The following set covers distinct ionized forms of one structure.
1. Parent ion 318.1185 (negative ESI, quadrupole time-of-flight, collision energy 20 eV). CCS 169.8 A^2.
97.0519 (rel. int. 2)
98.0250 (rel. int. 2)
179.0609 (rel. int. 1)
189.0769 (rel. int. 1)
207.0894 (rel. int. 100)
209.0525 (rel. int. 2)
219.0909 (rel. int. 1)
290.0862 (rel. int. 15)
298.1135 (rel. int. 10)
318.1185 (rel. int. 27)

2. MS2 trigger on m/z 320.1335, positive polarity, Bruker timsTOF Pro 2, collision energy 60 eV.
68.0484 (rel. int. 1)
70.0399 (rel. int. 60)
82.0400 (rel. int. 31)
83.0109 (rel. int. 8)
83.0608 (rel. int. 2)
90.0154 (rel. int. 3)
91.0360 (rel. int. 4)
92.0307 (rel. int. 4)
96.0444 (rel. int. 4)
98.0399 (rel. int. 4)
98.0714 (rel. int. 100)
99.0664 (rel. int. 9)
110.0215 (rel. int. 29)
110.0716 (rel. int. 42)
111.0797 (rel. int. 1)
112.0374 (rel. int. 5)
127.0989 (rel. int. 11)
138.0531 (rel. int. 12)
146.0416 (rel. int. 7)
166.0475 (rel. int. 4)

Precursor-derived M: 319.1258 from 318.1185 as [M-H]-; 319.1262 from 320.1335 as [M+H]+.
formula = C12H16F3N5O2
fragments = from the [M-H]- precursor, 298.1135 C12H14F2N5O2-, 290.0862 C10H11F3N5O2-, 207.0894 C9H11N4O2-
smiles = CCn1cnnc1CNC(=O)C1CC(=O)N(CC(F)(F)F)C1
